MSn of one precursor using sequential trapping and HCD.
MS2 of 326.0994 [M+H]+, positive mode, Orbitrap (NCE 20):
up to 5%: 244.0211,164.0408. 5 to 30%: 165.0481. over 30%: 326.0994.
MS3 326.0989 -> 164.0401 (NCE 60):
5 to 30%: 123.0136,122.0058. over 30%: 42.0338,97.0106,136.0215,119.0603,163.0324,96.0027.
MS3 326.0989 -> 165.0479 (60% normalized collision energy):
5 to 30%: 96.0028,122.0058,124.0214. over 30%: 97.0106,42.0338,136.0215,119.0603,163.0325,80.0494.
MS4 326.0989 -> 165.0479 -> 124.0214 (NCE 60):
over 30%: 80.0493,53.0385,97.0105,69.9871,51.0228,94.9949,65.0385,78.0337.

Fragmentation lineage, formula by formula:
C14H20N3O2S2+ -(C6H12NO2S)-> C8H8N2S+
C14H20N3O2S2+ -(C6H11NO2S)-> C8H9N2S+ -(C2H3N)-> C6H6NS+
Q: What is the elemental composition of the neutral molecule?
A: C14H19N3O2S2
Q: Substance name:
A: N-CYCLOHEXYL-4-(1-METHYL-1H-PYRAZOL-5-YL)THIOPHENE-2-SULFONAMIDE
Q: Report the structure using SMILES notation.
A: S(=O)(=O)(NC1CCCCC1)c1cc(-c2ccnn2C)cs1
